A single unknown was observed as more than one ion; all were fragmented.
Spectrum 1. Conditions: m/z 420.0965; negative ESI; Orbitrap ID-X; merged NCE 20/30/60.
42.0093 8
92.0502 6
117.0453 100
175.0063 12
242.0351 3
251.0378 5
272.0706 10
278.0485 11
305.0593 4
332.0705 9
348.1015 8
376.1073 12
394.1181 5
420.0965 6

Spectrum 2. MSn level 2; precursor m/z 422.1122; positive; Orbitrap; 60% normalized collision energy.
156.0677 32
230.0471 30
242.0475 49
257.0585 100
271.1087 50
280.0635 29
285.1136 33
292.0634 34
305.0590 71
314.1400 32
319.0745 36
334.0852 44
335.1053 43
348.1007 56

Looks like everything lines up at 421.1038 from 420.0965 as [M-H]-, 421.1049 from 422.1122 as [M+H]+ neutral.
{"formula": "C20H16ClN7O2", "fragments": "from the [M+H]+ precursor, 242.0475 C13H9ClN3+; 230.0471 C12H9ClN3+", "smiles": "CN(CC(=O)O)c1ncc(-c2nnnn2-c2ccccc2)c(-c2ccc(Cl)cc2)n1"}
